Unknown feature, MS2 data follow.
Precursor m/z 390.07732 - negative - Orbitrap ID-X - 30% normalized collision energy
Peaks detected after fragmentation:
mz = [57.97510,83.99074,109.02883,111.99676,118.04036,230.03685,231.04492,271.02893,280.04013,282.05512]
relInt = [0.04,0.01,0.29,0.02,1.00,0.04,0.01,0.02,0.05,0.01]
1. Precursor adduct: [M-H]-
2. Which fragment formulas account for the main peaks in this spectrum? 280.04013 C12H6N7S-; 109.02883 C6H5O2-
3. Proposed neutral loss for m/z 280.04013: C6H6O2
4. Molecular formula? C18H13N7O2S
5. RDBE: 16
6. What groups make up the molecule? benzene ring
7. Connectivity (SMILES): c1ccc2c(c1)OCC(c1nn3c(Cn4nnc5ccccc54)nnc3s1)O2
